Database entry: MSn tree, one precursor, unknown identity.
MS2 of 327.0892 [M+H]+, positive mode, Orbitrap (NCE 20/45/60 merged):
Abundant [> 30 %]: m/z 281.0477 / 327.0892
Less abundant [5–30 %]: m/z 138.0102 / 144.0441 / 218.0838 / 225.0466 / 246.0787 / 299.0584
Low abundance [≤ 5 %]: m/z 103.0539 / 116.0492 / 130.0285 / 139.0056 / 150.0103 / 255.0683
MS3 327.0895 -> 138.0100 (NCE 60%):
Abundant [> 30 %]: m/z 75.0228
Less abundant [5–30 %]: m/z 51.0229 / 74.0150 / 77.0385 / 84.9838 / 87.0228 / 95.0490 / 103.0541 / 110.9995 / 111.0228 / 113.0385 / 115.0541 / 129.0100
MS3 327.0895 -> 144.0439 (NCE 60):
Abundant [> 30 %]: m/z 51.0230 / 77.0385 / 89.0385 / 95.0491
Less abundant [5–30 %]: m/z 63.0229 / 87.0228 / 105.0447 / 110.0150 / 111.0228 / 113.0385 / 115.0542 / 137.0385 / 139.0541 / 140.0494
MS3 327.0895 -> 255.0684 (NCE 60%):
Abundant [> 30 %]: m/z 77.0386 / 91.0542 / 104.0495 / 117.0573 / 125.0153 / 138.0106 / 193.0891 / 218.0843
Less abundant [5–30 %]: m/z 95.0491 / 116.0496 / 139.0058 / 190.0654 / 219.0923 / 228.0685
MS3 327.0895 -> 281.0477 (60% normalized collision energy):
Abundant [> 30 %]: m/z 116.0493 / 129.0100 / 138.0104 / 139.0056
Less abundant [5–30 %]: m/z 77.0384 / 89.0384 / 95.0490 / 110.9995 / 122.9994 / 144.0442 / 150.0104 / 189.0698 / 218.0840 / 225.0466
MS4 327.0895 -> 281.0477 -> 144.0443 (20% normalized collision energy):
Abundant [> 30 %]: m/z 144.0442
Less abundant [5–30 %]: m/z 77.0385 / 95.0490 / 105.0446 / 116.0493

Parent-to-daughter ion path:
C18H16ClN2O2+ -(C3H4O2)-> C15H12ClN2+
C18H16ClN2O2+ -(C2H6O)-> C16H10ClN2O+
1. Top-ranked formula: C18H15ClN2O2
2. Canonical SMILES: CCOC(=O)c1cn(-c2ccc(Cl)cc2)nc1-c1ccccc1
3. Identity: ethyl 1-(4-chlorophenyl)-3-phenyl-1H-pyrazole-4-carboxylate
